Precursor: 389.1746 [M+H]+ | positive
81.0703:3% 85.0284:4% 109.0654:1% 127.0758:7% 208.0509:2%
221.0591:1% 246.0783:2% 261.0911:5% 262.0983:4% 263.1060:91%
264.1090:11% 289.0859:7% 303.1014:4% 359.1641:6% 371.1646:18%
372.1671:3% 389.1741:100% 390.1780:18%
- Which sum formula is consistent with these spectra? C20H25ClN4O2
- Fragment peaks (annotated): 371.1646 C20H24ClN4O+, 289.0859 C14H14ClN4O+, 263.1060 C13H16ClN4+
- Functional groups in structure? amide, benzene ring, aryl chloride
- Proposed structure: C1CCCc2nnc(-c3cc(NC(=O)CCC4CCCO4)ccc3Cl)n2C1
- MS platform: Bruker timsTOF Pro 2
- Collision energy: 40 eV
- Collision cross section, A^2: 197.1
